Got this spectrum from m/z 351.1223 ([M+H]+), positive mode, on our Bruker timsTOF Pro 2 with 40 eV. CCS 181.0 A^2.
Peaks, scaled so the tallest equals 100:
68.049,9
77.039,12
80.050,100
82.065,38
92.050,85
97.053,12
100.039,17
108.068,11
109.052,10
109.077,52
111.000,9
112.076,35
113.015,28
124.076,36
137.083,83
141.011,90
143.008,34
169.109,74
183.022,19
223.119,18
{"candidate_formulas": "C9H18F4N6O2S (+0.6 ppm), C16H19ClN4O3 (+1.3 ppm), C14H20F6OS (+3.2 ppm), C11H16F6N4O2 (-7.8 ppm); 99 CHNOPSFCl formulas within 10 ppm", "formula": "C16H19ClN4O3", "precursor_ion": "C16H20ClN4O3+", "fragments": "169.109 C7H13N4O+; 141.011 C7H6ClO+; 137.083 C6H9N4+; 124.076 C7H10NO+; 112.076 C6H10NO+; 92.050 C6H6N+; 82.065 C5H8N+; 80.050 C5H6N+", "smiles": "COC1CN(C(=O)CCOc2ccccc2Cl)CC1c1c[nH]nn1"}
